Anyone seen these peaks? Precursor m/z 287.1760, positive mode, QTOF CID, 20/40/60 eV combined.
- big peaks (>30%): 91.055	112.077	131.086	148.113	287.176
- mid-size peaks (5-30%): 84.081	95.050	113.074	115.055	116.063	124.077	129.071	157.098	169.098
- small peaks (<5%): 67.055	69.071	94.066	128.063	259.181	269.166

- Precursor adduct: [M+H]+
- What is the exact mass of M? 286.1681
- Annotated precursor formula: C17H23N2O2+
- Which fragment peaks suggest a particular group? 91.055 = benzyl/tropylium
- Which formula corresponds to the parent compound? C17H22N2O2
- double_bond_equivalents: 8
- What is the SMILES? C1CN(C(=O)C2CCCCC(=O)N2)C1Cc1ccccc1
- Structure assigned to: 7-(2-benzylazetidine-1-carbonyl)azepan-2-one
